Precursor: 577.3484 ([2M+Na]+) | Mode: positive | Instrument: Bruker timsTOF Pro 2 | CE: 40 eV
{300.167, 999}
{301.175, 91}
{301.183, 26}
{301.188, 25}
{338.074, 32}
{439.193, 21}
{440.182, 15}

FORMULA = C15H23N3O2
